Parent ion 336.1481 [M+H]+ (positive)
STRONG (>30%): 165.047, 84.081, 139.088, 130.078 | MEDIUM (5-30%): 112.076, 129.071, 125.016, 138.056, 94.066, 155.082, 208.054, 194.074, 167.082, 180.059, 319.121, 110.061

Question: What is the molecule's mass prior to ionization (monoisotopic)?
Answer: 335.1401
Question: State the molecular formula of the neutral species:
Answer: C17H22ClN3O2
Question: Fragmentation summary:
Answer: 165.047 C10H10Cl+, 139.088 C7H11N2O+, 130.078 C10H10+, 112.076 C6H10NO+, 84.081 C5H10N+
Question: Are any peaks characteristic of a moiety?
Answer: 125.016 = chlorobenzyl; 84.081 = tetrahydropyridinium (piperidine type)
Question: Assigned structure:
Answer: C1CCN(C(N)=O)CC1C(=O)N1CCCC1c1ccccc1Cl
Question: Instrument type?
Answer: Bruker timsTOF Pro 2
Question: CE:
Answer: 40 eV
Question: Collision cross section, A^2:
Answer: 174.2
